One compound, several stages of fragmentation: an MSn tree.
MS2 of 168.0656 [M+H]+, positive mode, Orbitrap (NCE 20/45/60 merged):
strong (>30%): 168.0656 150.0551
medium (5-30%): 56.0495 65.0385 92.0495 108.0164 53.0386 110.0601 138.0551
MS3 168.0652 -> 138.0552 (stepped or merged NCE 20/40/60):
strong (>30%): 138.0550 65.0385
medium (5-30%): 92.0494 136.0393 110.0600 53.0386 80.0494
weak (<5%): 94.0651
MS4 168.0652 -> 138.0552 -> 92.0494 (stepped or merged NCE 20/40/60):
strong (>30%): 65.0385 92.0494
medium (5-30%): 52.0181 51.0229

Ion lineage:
C8H10NO3+ -(CH2O)-> C7H8NO2+ -(CH2O2)-> C6H6N+
{"formula": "C8H9NO3", "smiles": "Cc1ccc(C(=O)O)c(=O)n1C"}
